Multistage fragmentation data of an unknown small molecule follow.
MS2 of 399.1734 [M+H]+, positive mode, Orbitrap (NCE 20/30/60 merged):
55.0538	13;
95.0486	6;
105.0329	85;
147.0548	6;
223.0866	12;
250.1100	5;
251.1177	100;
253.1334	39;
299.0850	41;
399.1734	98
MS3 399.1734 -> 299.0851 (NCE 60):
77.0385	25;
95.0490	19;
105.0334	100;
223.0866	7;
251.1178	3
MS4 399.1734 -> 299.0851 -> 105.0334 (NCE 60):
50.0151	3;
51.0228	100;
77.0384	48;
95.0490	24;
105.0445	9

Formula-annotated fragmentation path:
C22H27N2O3S+ -(C6H12O)-> C16H15N2O2S+ -(C9H10N2OS)-> C7H5O+
Proposed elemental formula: C22H26N2O3S. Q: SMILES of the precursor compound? O=C(c1ccccc1)N1CCCc2ccc(NS(=O)(=O)C3CCCCC3)cc21.
